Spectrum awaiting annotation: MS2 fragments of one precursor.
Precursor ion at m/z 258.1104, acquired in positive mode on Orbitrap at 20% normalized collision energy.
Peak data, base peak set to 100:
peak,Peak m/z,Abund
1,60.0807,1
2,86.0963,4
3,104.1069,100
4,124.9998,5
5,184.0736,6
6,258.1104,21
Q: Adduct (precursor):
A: [M]+
Q: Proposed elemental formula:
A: C8H21NO6P+
Q: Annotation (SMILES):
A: O(CC(O)CO)P(=O)(O)OCC[N+](C)(C)C
Q: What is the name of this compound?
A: Choline Alfoscerate
